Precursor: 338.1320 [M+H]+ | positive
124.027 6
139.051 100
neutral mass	337.1238
formula	C16H17F2N3O3
fragments	139.051 C6H7N2O2+; 124.027 C5H4N2O2+
rdbe	9
groups	amide, alcohol, methoxy, benzene ring, pyrrolidine, pyrazole, aryl fluoride
smiles	COc1cc(C(=O)N2CC(O)CC2c2cc(F)ccc2F)nn1C
instrument	Bruker timsTOF Pro 2
collision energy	40 eV
ccs	175.6
